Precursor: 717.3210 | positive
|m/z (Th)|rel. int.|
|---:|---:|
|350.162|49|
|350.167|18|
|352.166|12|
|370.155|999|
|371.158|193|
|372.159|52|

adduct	[2M+Na]+
formula	C18H22FN3O3
precursor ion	C36H44F2N6NaO6+
rdbe	9
instrument	Bruker timsTOF Pro 2
collision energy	20 eV
ccs	255.4
